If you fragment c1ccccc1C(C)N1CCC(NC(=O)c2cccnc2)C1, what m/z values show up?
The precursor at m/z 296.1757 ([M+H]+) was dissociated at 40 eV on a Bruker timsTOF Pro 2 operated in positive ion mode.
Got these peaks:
192.1139 = 7; 108.0445 = 3; 106.0290 = 19; 105.0703 = 100; 103.0547 = 8; 79.0545 = 8; 78.0338 = 4; 77.0390 = 7; 70.0654 = 9
